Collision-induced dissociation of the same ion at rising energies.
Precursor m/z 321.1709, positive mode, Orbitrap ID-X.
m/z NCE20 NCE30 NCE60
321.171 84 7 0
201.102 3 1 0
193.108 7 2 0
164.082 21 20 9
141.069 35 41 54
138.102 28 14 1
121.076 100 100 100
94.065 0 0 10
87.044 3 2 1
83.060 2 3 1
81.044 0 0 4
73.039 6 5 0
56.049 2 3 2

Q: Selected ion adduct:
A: [M+H]+
Q: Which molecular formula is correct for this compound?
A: C19H20N4O
Q: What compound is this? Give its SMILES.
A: O=C(NCc1cccc2ccccc12)NC1CCn2nccc2C1
